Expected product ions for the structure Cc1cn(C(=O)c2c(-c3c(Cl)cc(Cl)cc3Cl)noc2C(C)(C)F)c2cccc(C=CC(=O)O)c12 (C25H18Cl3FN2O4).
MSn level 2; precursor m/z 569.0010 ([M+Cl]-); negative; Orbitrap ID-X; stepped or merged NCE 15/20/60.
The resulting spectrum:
# MAJOR
156.081 / 533.023
# MODERATE
142.066
